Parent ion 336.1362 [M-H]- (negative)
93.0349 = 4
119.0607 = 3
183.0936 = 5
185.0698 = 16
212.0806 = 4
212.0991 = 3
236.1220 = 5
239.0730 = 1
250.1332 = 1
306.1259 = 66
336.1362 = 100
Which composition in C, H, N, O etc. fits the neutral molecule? C19H19N3O3. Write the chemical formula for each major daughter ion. 306.1259 C18H16N3O2-; 236.1220 C15H14N3-; 93.0349 C6H5O-. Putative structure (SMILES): Cc1ccc(-n2cc(NC(=O)c3occ4c3CCOC4)cn2)c(C)c1. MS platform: Bruker timsTOF Pro 2. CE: 20/40/60 eV combined.
